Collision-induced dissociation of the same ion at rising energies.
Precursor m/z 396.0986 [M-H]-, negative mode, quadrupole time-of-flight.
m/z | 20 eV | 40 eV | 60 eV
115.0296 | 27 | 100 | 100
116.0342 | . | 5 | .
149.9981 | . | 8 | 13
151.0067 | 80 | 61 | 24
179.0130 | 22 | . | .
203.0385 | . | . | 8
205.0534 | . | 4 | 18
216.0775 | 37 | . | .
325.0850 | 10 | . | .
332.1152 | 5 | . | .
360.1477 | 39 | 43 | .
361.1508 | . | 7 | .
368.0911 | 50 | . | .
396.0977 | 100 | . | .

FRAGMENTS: 368.0911 C18H15ClN5O2-; 216.0775 C11H10N3O2-; 179.0130 C7H4ClN4-
FORMULA: C18H16ClN7O2
SMILES: Cc1c(NC(=O)c2ccc(-n3cnnn3)cc2Cl)cccc1N1CCNC1=O
NAME: 2-chloro-N-[2-methyl-3-(2-oxoimidazolidin-1-yl)phenyl]-4-(1H-1,2,3,4-tetrazol-1-yl)benzamide
